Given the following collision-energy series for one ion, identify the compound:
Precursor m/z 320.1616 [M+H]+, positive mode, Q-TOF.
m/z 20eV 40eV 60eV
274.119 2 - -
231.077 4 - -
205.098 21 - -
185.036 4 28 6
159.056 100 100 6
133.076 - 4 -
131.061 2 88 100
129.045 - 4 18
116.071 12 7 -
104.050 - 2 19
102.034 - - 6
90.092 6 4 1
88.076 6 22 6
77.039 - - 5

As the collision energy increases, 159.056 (C9H7N2O+) gives way to 131.061 (C8H7N2+) as the dominant ion.
Q: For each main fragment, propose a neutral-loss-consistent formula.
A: 205.098 C11H13N2O2+; 185.036 C10H5N2O2+; 159.056 C9H7N2O+; 131.061 C8H7N2+; 129.045 C8H5N2+; 116.071 C5H10NO2+; 88.076 C4H10NO+
Q: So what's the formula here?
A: C16H21N3O4
Q: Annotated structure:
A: c1ccc2c(NC(=O)N(CC)CCO)c(C(=O)OCC)[nH]c2c1
Q: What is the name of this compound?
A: ethyl 3-{[ethyl(2-hydroxyethyl)carbamoyl]amino}-1H-indole-2-carboxylate
